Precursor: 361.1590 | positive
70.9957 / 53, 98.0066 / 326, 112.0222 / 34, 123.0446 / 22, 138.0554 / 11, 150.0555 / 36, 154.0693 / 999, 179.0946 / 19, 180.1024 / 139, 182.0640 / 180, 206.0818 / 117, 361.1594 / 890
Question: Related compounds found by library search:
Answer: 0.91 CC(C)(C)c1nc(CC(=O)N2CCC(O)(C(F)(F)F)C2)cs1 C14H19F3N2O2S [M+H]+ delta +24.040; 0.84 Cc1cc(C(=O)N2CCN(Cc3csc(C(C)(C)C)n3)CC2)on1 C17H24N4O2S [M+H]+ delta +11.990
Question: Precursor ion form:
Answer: [M+H]+
Question: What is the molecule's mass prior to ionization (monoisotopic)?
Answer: 360.1508
Question: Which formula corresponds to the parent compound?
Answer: C19H24N2O3S
Question: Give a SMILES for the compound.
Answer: COc1ccc2c(c1)N(C(=O)Cc1csc(C(C)(C)C)n1)CC(C)O2
Question: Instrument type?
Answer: Bruker timsTOF Pro 2
Question: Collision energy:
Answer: 20/40/60 eV combined
Question: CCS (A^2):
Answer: 191.6
